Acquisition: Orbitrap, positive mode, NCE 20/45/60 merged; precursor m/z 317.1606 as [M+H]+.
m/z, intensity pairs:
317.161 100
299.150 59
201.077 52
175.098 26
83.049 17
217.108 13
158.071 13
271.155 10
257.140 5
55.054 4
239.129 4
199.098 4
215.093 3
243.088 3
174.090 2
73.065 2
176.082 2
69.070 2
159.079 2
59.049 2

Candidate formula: C16H20N4O3. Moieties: carboxylic acid; amide; benzene ring. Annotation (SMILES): Cn1cnnc1-c1cccc(NC(=O)CC(C)(C)CC(=O)O)c1.
